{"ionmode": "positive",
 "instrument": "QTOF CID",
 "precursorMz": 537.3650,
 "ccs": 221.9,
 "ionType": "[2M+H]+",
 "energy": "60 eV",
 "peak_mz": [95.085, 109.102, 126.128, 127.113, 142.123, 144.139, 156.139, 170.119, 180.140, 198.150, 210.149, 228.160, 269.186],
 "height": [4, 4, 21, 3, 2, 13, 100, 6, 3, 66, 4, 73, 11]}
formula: C14H24N2O3
fragments: 198.150 C11H20NO2+; 156.139 C9H18NO+; 126.128 C8H16N+
groups: amide, alcohol, pyrrolidine
smiles: CCCC1(CO)CCN(C(=O)C2CN(C(C)=O)C2)C1
name: 1-{3-[3-(hydroxymethyl)-3-propylpyrrolidine-1-carbonyl]azetidin-1-yl}ethan-1-one
